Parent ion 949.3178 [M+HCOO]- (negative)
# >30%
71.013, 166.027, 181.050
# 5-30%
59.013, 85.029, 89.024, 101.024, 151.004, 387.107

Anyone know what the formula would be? C40H56O23
What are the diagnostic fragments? 59.013 = acetate or sugar cross-ring ion
What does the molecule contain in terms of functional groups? alcohol, methoxy, glycoside, benzene ring
Structure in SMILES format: COc1cc(C2OCC3C(c4cc(OC)c(OC5OC(COC6OC(CO)C(O)C(O)C6O)C(O)C(O)C5O)c(OC)c4)OCC23)cc(OC)c1OC1OC(CO)C(O)C(O)C1O
MS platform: Orbitrap ID-X
CE: NCE 60%
